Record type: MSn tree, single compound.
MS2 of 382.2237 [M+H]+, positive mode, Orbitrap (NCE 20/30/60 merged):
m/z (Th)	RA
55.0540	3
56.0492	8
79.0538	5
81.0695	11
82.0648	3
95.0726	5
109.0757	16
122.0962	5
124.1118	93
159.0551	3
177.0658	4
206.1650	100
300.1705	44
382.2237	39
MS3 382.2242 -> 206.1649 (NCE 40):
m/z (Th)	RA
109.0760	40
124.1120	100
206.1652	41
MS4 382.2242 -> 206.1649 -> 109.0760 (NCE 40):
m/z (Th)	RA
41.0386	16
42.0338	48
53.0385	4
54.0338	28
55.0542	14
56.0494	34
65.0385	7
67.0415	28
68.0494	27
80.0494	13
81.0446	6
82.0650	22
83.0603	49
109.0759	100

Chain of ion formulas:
C21H28N5O2+ -(C9H8N2O2)-> C12H20N3+ -(C6H11N)-> C6H9N2+
{"formula": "C21H27N5O2", "smiles": "COc1ccc2c(=O)n(CC3CCN(CCn4cc(C)cn4)CC3)cnc2c1"}
